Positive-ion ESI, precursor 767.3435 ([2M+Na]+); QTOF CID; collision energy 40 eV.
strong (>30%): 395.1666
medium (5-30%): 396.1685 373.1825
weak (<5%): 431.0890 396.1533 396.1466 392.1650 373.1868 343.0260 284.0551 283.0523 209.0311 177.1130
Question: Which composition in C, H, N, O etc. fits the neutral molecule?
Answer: C17H23F3N4O2
Question: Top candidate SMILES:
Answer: N(C(=O)CCOC)C1CCC2CN(c3nccc(C(F)(F)F)n3)CC2C1
